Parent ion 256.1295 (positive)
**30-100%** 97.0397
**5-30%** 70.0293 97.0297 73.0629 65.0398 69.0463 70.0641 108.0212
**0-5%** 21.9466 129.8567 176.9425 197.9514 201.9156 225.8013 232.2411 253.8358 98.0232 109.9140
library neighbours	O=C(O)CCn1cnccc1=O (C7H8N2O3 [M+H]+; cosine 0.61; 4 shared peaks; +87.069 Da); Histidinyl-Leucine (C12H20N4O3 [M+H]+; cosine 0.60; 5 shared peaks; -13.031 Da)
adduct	[M+H]+
neutral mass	255.1219
formula	C11H17N3O4
fragments	97.0397 C4H5N2O+; 97.0297 C5H5O2+; 73.0629 C4H9O+; 70.0293 C3H4NO+; 69.0463 C3H5N2+
rdbe	5
name	2-ethyl-2-{[1-(1,2,4-oxadiazol-3-yl)ethyl]carbamoyl}butanoic acid
smiles	CCC(CC)(C(=O)O)C(=O)NC(C)c1ncon1
instrument	Bruker timsTOF Pro 2
collision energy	60 eV
ccs	152.8
